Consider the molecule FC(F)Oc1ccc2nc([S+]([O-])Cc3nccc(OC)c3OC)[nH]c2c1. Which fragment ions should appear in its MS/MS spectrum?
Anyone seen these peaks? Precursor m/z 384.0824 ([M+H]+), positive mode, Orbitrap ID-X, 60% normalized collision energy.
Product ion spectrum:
92.049:30[C6H6N+] 93.057:28[C6H7N+] 107.073:92[C7H9N+] 110.060:49[C6H8NO+] 122.060:31[C7H8NO+] 136.039:76[C7H6NO2+] 138.055:999[C7H8NO2+] 139.008:36[C6H5NOS+] 152.070:60[C8H10NO2+] 154.050:109 167.003:43[C7H5NO2S+] 200.037:51[C8H10NO3S+]
